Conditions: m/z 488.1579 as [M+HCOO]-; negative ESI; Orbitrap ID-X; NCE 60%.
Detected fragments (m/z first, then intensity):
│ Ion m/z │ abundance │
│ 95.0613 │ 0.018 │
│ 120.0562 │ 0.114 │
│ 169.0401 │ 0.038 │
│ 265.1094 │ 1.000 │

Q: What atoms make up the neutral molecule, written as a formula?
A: C24H21N5O4
Q: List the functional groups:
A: amide, benzene ring, pyrazole, pyrimidine
Q: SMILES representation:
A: Cc1cc(C)n(-c2nc(-c3ccccc3)cc(=O)n2CC(=O)Nc2ccc3c(c2)OCO3)n1
